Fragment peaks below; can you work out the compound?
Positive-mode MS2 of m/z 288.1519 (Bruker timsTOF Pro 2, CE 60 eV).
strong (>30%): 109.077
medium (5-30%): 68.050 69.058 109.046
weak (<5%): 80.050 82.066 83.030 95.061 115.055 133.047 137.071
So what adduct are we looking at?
[M+H]+
Enter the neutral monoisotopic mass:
287.1434
Annotated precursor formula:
C16H19FN3O+
Identify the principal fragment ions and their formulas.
109.046 C7H6F+; 82.066 C5H8N+; 69.058 C4H7N+; 68.050 C4H6N+
Annotation, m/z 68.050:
C4H6N+
Neutral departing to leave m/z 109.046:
C9H13N3O
Characteristic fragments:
109.046 = fluorobenzyl
Which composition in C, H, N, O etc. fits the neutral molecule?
C16H18FN3O
Unsaturation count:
9
Functional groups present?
amide, benzene ring, pyrazole, aryl fluoride
Canonical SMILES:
Cc1n[nH]c(C)c1CC(=O)N1CC(c2ccccc2F)C1
